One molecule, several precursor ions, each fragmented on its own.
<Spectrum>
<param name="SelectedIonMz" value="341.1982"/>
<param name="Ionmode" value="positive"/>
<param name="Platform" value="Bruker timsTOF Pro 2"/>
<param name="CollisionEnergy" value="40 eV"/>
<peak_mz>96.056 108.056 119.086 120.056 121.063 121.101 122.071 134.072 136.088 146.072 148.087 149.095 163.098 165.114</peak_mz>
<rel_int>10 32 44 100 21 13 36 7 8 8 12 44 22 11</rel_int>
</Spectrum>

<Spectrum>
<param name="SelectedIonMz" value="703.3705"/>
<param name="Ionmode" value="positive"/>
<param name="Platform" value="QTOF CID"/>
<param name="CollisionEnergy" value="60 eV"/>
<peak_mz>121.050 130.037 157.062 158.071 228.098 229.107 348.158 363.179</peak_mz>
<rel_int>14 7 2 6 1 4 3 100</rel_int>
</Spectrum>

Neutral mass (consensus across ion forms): 340.1909 from 341.1982 as [M+H]+, 340.1906 from 703.3705 as [2M+Na]+
1. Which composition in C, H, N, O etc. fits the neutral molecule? C19H24N4O2
2. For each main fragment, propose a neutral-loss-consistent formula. from the [2M+Na]+ precursor, 363.179 C19H24N4NaO2+; 130.037 C5H5N3Na+
3. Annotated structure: Cc1cc(C)c(OCC(=O)N2CCN(c3cnccn3)CC2)c(C)c1
